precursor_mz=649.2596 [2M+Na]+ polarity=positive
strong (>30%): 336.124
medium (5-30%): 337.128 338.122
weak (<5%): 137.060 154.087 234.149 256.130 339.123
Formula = C15H23NO4S
Smiles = CCc1oc(C(=O)NC2CCCCC2S(C)(=O)=O)cc1C
Name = 5-ethyl-N-[(1R,2R)-2-methanesulfonylcyclohexyl]-4-methylfuran-2-carboxamide
Instrument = Bruker timsTOF Pro 2
Collision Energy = stepped 20/40/60 eV
Ccs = 257.1
